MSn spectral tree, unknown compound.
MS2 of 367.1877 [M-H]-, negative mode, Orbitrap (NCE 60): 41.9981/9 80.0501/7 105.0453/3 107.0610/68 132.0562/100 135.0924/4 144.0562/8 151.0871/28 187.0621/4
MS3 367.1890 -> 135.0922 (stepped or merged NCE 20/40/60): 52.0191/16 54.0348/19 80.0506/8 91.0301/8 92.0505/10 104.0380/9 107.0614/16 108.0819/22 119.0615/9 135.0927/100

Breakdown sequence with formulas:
C19H23N6O2- -(C11H12N4O2)-> C8H11N2-
- Which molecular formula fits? C19H24N6O2
- Translate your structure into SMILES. CCn1nc2c(c1C(=O)NCc1nnc3ccc(C)cn13)CC(C)OC2C
